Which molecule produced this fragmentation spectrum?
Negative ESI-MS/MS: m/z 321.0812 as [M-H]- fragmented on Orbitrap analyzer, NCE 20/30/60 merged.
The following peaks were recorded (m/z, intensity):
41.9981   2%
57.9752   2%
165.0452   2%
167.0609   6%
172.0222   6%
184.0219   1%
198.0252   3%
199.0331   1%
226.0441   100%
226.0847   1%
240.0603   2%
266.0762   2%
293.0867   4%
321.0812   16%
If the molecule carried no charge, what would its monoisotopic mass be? 322.0888. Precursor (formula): C17H13N4OS-. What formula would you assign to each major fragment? 293.0867 C16H13N4S-, 226.0441 C12H8N3S-. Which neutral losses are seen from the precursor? CO (carbon monoxide) to 293.0867. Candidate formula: C17H14N4OS. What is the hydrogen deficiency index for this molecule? 13. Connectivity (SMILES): Cc1ocnc1CNc1ncnc2sc(-c3ccccc3)cc12.
